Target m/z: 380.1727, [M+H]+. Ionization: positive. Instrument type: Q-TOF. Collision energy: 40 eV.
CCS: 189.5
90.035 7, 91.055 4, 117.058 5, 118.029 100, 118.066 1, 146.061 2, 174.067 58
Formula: C20H21N5O3
Fragments: 174.067 C9H8N3O+, 118.029 C7H4NO+, 117.058 C8H7N+, 91.055 C7H7+, 90.035 C6H4N+
Rdbe: 13
Smiles: CCn1nnc2cc(C(=O)N3CC(C(=O)N(C)C)Oc4ccccc43)ccc21
